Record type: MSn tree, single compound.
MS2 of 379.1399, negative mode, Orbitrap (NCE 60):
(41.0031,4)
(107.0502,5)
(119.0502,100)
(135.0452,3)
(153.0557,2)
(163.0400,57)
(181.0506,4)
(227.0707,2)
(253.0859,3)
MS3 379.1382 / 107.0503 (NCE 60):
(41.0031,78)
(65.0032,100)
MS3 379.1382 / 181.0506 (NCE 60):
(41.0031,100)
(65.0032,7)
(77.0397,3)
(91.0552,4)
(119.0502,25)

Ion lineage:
C19H23O8-, minus C12H16O7 gives C7H7O-
C19H23O8-, minus C10H14O4 gives C9H9O4-
Adduct	[M-H]-
Formula	C19H24O8
Smiles	COC(=O)c1c(C)cc(OC2=C(C)C(=O)C(O)C(C)(OC)C2O)c(C)c1O
Name	methyl 4-(4,6-dihydroxy-5-methoxy-2,5-dimethyl-3-oxocyclohexen-1-yl)oxy-2-hydroxy-3,6-dimethylbenzoate
